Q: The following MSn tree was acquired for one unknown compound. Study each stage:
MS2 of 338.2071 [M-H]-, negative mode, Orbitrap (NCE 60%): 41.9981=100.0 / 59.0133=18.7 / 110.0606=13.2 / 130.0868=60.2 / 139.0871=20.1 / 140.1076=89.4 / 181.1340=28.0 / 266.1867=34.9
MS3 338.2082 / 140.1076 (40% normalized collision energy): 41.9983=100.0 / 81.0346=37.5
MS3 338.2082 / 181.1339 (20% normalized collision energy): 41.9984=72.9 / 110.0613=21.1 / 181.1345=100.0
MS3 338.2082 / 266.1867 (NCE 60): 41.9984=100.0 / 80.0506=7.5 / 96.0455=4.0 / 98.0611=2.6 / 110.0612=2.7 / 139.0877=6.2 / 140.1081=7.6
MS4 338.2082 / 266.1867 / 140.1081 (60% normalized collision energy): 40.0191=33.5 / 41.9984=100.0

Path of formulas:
C17H28N3O4-, minus C9H14N2O3 gives C8H14NO-
C17H28N3O4-, minus C7H11NO3 gives C10H17N2O-
C17H28N3O4-, minus C3H4O2 gives C14H24N3O2-, minus C6H10N2O gives C8H14NO-
1. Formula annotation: C17H29N3O4
2. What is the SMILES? CC(C)N(CCC(=O)O)C(=O)C1CCCN(C(=O)N2CCCC2)C1
